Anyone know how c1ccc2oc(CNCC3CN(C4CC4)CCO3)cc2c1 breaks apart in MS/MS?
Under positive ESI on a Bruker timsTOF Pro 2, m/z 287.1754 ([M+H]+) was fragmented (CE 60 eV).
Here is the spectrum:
strong (>30%): 131.0494 [C9H7O+]
medium (5-30%): 77.0390 [C6H5+] 103.0547 [C8H7+] 105.0336
weak (<5%): 102.0468 [C8H6+]
CCS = 163.0
